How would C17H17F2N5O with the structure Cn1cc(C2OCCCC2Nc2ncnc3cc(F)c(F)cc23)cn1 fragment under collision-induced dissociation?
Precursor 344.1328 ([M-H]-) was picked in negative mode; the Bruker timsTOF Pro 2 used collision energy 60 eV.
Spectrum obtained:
Intermediate (5-30%): 178.0223 [C8H2F2N3-] 133.0211 113.0148. Dominant (above 30% of base peak): 204.0376 [C10H4F2N3-] 191.0304 180.0381 [C8H4F2N3-] 179.0426 [C9H5F2N2-] 153.0272.
